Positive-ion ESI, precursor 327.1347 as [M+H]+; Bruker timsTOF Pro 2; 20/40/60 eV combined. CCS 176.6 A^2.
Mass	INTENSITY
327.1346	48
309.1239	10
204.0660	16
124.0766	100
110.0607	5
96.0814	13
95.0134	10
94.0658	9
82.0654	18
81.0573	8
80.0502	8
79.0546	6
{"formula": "C18H18N2O4", "smiles": "CC(C)c1cnc(COc2cccc(NC(=O)c3ccco3)c2)o1", "name": "N-(3-{[5-(propan-2-yl)-1,3-oxazol-2-yl]methoxy}phenyl)furan-2-carboxamide"}
